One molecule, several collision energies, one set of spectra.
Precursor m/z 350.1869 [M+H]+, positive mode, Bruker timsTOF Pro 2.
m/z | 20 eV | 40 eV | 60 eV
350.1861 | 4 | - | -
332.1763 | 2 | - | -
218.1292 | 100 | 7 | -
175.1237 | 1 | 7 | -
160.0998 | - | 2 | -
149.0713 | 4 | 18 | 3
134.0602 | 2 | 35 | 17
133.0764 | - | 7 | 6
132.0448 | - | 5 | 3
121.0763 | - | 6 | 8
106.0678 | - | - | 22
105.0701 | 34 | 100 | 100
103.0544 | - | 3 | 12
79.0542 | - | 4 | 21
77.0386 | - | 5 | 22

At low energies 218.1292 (C12H16N3O+) dominates the spectrum; 105.0701 (C8H9+) does so at high energies.
FRAGMENTS: 218.1292 C12H16N3O+, 134.0602 C8H8NO+, 105.0701 C8H9+, 103.0544 C8H7+, 79.0542 C6H7+, 77.0386 C6H5+
FORMULA: C21H23N3O2
SMILES: Cc1ccccc1CC(=O)Nc1c(C)cccc1-c1nc(C(C)C)no1
